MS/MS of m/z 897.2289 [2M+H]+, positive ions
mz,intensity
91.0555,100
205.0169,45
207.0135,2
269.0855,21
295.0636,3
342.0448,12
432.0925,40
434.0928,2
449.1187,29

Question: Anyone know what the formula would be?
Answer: C24H18ClFN4O2
Question: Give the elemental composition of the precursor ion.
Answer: C48H37Cl2F2N8O4+
Question: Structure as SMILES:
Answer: NC(=O)c1cc(NC(=O)c2cn(Cc3ccccc3)nc2-c2ccc(Cl)cc2)ccc1F
Question: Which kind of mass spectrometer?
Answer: Bruker timsTOF Pro 2
Question: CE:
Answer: 60 eV
Question: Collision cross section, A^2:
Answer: 286.7
